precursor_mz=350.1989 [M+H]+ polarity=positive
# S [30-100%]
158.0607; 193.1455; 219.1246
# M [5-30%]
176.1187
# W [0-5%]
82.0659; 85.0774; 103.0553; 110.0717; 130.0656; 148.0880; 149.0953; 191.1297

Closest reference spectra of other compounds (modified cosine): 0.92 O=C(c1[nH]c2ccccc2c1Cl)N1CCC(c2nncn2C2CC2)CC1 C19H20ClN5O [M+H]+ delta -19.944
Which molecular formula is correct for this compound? C20H23N5O
Major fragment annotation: 219.1246 C11H15N4O+, 193.1455 C10H17N4+, 158.0607 C10H8NO+
Proposed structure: Cc1ccc2[nH]c(C(=O)N3CCC(c4nnc5n4CCC5)CC3)cc2c1
Instrument: Bruker timsTOF Pro 2
Which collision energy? 40 eV
Collision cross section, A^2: 189.2
